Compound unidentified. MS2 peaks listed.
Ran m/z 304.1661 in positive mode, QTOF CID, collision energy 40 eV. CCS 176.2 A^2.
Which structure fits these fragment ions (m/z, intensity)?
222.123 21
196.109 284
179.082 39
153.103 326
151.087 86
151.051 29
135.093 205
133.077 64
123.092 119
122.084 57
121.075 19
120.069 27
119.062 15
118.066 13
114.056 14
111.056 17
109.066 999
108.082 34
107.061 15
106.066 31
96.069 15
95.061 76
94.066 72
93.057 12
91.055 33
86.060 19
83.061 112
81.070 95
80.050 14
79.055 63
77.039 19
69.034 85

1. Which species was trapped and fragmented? [M+H]+
2. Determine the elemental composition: C16H21N3O3
3. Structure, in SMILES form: Cc1ccc(C(C)NC(=O)C2CCOC2c2ccnn2C)o1
4. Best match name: (2R,3R)-2-(1-methyl-1H-pyrazol-5-yl)-N-[1-(5-methylfuran-2-yl)ethyl]oxolane-3-carboxamide
